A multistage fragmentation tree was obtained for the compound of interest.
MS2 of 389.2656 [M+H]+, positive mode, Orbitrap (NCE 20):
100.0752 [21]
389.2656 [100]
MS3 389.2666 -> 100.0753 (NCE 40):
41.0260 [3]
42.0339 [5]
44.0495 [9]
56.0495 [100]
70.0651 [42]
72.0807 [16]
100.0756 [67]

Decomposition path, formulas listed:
C20H33N6O2+ -(C15H23N5O)-> C5H10NO+
Neutral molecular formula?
C20H32N6O2
Structure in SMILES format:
CN1CC(c2ccnc(N)n2)C2(C1)CN(C(=O)C(C)(C)CN1CCOCC1)C2
